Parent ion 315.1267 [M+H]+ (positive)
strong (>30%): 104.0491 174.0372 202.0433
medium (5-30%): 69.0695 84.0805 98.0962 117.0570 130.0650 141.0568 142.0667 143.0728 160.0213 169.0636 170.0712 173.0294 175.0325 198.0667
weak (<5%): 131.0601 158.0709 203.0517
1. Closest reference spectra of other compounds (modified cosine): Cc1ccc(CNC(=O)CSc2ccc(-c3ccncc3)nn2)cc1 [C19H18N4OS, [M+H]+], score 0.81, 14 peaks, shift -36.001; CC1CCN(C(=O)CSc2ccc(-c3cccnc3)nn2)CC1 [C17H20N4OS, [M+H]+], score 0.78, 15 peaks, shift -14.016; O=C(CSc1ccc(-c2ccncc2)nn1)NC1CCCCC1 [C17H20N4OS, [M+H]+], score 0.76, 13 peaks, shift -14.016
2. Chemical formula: C16H18N4OS
3. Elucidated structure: O=C(CSc1ccc(-c2ccncc2)nn1)N1CCCCC1
4. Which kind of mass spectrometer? Orbitrap ID-X
5. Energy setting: 60% (normalized)
